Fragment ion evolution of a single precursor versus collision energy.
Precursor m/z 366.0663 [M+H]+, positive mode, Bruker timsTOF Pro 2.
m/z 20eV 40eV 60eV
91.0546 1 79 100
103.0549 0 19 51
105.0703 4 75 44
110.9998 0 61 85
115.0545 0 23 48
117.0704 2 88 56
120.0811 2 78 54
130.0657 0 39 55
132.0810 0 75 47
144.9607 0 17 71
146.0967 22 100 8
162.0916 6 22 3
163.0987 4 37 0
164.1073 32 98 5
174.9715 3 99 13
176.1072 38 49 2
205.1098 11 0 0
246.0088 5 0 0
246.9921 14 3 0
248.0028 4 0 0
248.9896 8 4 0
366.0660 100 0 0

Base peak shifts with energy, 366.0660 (C18H18Cl2NO3+) first, then 91.0546 (C7H7+) at the top of the ramp.
fragments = 246.9921 C10H9Cl2O3+; 205.1098 C12H15NO2+; 176.1072 C11H14NO+; 174.9715 C7H5Cl2O+; 164.1073 C10H14NO+; 163.0987 C10H13NO+; 162.0916 C10H12NO+; 146.0967 C10H12N+
formula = C18H17Cl2NO3
name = 2-(2,5-dichlorophenoxy)-1-(2-phenylmorpholin-4-yl)ethan-1-one
smiles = O=C(COc1cc(Cl)ccc1Cl)N1CCOC(c2ccccc2)C1
